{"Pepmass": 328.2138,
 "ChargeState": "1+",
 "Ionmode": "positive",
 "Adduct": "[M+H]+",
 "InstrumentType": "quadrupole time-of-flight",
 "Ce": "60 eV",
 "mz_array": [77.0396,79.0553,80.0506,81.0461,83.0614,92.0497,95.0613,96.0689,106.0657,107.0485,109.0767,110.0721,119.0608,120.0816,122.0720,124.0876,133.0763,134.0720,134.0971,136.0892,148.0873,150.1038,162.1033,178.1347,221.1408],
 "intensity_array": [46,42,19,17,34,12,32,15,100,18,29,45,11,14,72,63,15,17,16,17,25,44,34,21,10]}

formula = C18H25N5O
smiles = Cc1cc(N2CCCC(NC(=O)c3ccc(C)c(C)n3)C2)n(C)n1
name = N-[1-(1,3-dimethyl-1H-pyrazol-5-yl)piperidin-3-yl]-5,6-dimethylpyridine-2-carboxamide
